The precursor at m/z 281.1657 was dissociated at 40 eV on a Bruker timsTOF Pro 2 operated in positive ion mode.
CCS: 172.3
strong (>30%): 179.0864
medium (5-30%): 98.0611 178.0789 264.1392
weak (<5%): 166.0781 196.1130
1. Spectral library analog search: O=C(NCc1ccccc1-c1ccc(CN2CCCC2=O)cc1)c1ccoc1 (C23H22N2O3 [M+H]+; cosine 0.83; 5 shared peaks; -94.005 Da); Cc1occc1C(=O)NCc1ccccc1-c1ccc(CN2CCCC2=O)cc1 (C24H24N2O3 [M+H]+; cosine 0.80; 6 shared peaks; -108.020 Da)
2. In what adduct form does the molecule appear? [M+H]+
3. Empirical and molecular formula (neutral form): C18H20N2O
4. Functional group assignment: amide; primary amine; benzene ring
5. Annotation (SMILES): NCCCC(=O)N1Cc2ccccc2-c2ccccc2C1
